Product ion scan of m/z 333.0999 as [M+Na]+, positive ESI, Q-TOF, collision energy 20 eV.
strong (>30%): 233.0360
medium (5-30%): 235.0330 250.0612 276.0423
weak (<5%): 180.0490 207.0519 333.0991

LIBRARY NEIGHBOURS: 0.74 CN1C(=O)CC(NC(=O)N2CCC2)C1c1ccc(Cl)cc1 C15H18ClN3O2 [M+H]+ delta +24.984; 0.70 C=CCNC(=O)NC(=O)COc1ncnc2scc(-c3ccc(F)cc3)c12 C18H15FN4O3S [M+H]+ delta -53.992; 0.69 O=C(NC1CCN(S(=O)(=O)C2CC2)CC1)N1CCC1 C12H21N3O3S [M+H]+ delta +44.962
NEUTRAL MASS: 310.1100
CANDIDATE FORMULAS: C8H13F3N8O2 (-2.2 ppm), C13H18N4O3S (+2.3 ppm), C12H20ClFN2O4 (+3.6 ppm), C8H18F4N4O2S (+6.5 ppm), C13H21ClF2N2S (+8.0 ppm); 44 CHNOPSFCl formulas within 10 ppm
FORMULA: C13H18N4O3S
FRAGMENTS: 276.0423 C10H11N3NaO3S+; 250.0612 C9H13N3NaO2S+; 233.0360 C9H10N2NaO2S+
GROUPS: amide, imide, urea, thioether, pyrimidine
SMILES: Oc1cc(CCC)nc(SCC(=O)NC(=O)NCC=C)n1
